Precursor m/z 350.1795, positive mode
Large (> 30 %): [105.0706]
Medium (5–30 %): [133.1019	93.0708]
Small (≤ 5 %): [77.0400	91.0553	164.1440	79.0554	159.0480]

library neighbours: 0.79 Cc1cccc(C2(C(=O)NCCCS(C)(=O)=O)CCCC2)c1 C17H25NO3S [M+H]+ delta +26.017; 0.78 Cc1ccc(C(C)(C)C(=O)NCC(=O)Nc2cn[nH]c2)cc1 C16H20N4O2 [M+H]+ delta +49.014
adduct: [M+H]+
candidate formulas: C19H27NO3S (+3.0 ppm), C13H27ClF3N3O2 (-6.2 ppm), C14H25F2N5OS (-7.3 ppm), C16H29ClFN3S (-9.3 ppm); 36 CHNOPSFCl formulas within 10 ppm
formula: C19H27NO3S
precursor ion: C19H28NO3S+
diagnostic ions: 91.0553 = benzyl/tropylium; 77.0400 = phenyl
rdbe: 7
smiles: Cc1ccc(CC(C)N(C)C(=O)C2CC23CCS(=O)(=O)CC3)cc1
instrument: Bruker timsTOF Pro 2
collision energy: 40 eV
ccs: 177.8
